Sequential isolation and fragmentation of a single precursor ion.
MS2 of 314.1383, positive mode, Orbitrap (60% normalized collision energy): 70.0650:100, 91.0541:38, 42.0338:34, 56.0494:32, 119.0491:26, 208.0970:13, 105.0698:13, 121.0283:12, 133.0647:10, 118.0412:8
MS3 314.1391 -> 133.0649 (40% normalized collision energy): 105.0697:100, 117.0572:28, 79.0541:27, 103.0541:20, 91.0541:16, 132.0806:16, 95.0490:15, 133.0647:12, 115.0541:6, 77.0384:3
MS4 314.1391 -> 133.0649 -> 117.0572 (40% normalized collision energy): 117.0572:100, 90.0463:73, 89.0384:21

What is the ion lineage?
C18H20NO4+ -(C9H11NO3)-> C9H9O+
1. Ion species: [M+H]+
2. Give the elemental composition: C18H19NO4
3. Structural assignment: c1c(OCCN2CCOc3ccccc3C2)cccc1C(=O)O
